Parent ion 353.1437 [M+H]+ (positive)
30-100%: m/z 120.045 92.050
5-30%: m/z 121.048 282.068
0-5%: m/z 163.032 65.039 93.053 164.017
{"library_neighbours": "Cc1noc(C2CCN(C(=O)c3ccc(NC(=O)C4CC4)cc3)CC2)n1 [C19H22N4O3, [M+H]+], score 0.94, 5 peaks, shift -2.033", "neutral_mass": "352.1358", "candidate_formulas": "C19H20N4OS (+1.8 ppm), C24H17FN2 (-3.3 ppm), C17H30Cl2OS (-8.6 ppm); 78 CHNOPSFCl formulas within 10 ppm", "formula": "C19H20N4OS", "precursor_ion": "C19H21N4OS+", "smiles": "c1(CN(C)C2CC2)ccc2nc(NC(=O)c3ccncc3C)sc2c1", "instrument": "Bruker timsTOF Pro 2", "collision_energy": "40 eV", "ccs": "196.1"}
